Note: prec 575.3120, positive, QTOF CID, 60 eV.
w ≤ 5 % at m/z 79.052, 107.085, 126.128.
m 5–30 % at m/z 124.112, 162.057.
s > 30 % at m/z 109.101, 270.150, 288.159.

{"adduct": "[2M+H]+", "formula": "C17H21NO3", "fragments": "288.159 C17H22NO3+; 270.150 C17H20NO2+; 162.057 C9H8NO2+; 124.112 C8H14N+; 109.101 C8H13+; 107.085 C8H11+", "rdbe": "8", "groups": "carboxylic acid, amide, benzene ring", "smiles": "C1CC2(CNC(=O)Cc3cccc(C(=O)O)c3)CCC1C2", "name": "3-{[({bicyclo[2.2.1]heptan-1-yl}methyl)carbamoyl]methyl}benzoic acid"}
